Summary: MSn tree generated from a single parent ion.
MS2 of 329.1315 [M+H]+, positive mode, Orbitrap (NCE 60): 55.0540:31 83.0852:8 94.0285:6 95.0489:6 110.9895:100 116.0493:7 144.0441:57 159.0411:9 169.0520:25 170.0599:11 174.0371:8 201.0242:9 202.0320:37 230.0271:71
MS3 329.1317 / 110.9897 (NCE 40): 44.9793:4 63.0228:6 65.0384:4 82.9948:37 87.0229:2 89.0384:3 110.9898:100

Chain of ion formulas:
C18H21N2O2S+, minus C13H18N2O gives C5H3OS+
FORMULA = C18H20N2O2S
SMILES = CC1CCN(C(=O)c2cccc(NC(=O)c3cccs3)c2)CC1
